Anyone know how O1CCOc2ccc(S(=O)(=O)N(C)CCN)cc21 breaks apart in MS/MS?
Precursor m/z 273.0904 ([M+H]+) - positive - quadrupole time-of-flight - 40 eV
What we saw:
77.0386/2|107.0131/50|135.0448/100|151.0399/12|163.0509/8|199.0061/8
Ion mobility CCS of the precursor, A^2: 165.3
